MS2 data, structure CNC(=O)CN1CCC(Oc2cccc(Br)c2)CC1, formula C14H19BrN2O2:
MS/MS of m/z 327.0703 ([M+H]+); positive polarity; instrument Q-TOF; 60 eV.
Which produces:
96.081 91 C6H10N+
104.063 36 C8H8+
107.050 29 C7H7O+
131.050 100 C9H7O+
145.066 40 C10H9O+
146.073 51 C10H10O+
154.950 31 C6H4Br+
